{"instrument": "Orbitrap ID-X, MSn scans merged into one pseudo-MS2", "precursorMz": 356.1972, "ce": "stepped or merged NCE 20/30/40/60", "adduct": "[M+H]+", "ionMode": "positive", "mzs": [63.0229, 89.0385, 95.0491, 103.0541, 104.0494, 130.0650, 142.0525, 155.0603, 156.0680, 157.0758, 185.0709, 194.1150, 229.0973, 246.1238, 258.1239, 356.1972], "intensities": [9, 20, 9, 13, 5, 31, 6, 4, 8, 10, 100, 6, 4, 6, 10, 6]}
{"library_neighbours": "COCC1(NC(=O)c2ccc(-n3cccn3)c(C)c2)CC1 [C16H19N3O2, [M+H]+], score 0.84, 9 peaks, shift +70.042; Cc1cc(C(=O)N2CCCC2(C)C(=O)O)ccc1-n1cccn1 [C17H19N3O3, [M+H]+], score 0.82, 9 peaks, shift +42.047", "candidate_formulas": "C20H25N3O3 (+0.9 ppm), C13H31ClN5O2P (-1.3 ppm), C16H29F3NO2P (+3.2 ppm), C15H26ClN7O (+3.3 ppm); 21 CHNOPSFCl formulas within 5 ppm", "formula": "C20H25N3O3", "fragments": "185.0709 C11H9N2O+; 130.0650 C9H8N+; 89.0385 C7H5+", "rdbe": "10", "smiles": "Cc1cc(C(=O)N2CCOC3(CCOCC3)CC2)ccc1-n1cccn1", "name": "10-[3-methyl-4-(1H-pyrazol-1-yl)benzoyl]-3,7-dioxa-10-azaspiro[5.6]dodecane"}
